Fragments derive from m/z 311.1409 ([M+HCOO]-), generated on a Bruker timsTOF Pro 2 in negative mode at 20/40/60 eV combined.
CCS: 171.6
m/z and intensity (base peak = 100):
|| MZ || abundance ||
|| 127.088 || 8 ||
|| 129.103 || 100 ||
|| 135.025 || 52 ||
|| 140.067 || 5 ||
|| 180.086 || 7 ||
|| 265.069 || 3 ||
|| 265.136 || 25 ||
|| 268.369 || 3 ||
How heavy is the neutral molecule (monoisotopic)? 266.1431
Formula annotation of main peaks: 265.136 C14H18FN2O2-, 180.086 C10H11FNO-, 135.025 C8H4FO-, 129.103 C6H13N2O-, 127.088 C6H11N2O-
Can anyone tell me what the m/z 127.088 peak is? C6H11N2O-
MolecularFormula: C14H19FN2O2
What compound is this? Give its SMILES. CC(C)NC(=O)CN(C)C(=O)Cc1ccc(F)cc1
